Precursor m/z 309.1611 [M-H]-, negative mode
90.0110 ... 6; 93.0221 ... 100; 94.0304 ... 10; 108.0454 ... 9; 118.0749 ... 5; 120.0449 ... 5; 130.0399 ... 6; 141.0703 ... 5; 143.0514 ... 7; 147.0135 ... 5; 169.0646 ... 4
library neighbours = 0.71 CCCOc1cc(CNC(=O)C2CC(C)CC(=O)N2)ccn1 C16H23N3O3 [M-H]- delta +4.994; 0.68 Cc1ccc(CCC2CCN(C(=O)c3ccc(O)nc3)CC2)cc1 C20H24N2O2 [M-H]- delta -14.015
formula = C19H22N2O2
precursor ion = C19H21N2O2-
rdbe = 10
smiles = COc1cc(CNC(=O)C2(Cc3ccccc3)CCC2)ccn1
instrument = Bruker timsTOF Pro 2
collision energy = 60 eV
ccs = 179.2
